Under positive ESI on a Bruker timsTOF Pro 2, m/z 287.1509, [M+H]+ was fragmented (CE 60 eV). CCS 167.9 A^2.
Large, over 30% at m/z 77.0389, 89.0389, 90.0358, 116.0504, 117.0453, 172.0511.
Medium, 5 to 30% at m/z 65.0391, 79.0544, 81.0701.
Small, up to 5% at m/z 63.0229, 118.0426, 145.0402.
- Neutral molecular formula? C15H18N4O2
- Report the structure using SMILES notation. CC(NC(=O)c1cnn(-c2ccccc2)n1)C1CCCO1
